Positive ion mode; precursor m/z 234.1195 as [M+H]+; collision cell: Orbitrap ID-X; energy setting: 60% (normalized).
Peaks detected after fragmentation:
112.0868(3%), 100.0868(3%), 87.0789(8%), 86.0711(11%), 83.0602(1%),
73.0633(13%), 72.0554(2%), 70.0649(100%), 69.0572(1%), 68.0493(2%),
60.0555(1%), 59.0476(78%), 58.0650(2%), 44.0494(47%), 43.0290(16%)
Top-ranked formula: C7H15N5O4
Molecular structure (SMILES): COC(=O)C(N)CCCN=C(N)N[N+](=O)[O-]
